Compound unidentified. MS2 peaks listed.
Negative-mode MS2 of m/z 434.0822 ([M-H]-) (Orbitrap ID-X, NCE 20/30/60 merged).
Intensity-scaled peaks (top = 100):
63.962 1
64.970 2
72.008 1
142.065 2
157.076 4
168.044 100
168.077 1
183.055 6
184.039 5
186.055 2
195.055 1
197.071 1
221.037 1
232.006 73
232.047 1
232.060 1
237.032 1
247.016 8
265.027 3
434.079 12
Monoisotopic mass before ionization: 435.0889
Formula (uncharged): C22H17N3O5S
What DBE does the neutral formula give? 16
Assigned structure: O=C1Nc2ccc(S(=O)(=O)NC(Cc3c[nH]c4ccccc34)C(=O)O)c3cccc1c23
